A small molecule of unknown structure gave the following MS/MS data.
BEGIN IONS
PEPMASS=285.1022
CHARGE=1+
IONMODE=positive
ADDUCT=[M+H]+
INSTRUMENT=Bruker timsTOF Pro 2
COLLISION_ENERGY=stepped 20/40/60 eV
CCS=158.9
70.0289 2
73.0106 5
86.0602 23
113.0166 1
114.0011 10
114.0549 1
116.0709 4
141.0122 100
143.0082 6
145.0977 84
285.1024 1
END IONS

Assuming [M+H]+, subtracting the adduct gives 285.1022 - 1.0073 = 284.0949 Da for the neutral.
10 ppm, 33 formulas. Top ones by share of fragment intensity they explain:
C9H10F2N8O +1.3 ppm, 95%
C11H16N4O3S +2.2 ppm, 98%
C9H18FN2O5P +4.2 ppm, 96%
C7H15F2N6O2P -4.6 ppm, 98%
C8H14F2N4O5 +6.0 ppm, 96%
Product-ion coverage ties C11H16N4O3S with C7H15F2N6O2P; formula assigned as C11H16N4O3S (+2.2 ppm, RDBE 6).
Identify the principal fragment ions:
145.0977 C6H13N2O2+, loss of C5H4N2OS
141.0122 C5H5N2OS+, loss of C6H12N2O2
116.0709 C5H10NO2+, loss of C6H7N3OS
86.0602 C4H8NO+, loss of C7H9N3O2S
Suggested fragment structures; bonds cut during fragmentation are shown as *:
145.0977 *N1CCOC(C(=O)NC)C1
141.0122 *C(=O)Nc1nc(C)cs1
These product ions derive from c1(C)csc(NC(=O)N2CCOC(C(=O)NC)C2)n1, molecular formula C11H16N4O3S.
